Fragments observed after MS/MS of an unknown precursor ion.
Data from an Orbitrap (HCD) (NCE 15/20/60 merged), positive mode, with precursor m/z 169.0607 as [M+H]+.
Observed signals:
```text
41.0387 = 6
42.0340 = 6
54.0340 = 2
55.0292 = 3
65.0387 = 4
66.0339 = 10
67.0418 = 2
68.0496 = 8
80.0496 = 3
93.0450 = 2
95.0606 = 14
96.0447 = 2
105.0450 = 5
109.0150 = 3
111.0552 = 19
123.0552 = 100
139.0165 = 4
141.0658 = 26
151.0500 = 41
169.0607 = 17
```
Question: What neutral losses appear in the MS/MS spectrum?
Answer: H2O (water) to 151.0500, CO (carbon monoxide) to 141.0658, CH2O2 (formic acid (or H2O + CO)) to 123.0552
Question: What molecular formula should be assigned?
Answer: C7H8N2O3
Question: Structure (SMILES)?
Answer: Cc1ccc(=O)n(CC(=O)O)n1
